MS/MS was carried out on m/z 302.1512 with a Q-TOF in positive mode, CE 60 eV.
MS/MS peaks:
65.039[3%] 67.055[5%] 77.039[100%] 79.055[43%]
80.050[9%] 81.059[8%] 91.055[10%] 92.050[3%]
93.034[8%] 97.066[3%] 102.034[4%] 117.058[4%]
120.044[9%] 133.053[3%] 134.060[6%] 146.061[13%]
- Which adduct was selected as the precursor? [M+H]+
- Elemental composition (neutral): C16H19N3O3
- SMILES: O=C(NCCc1noc2ccccc12)N1CC2C(CO)C2C1
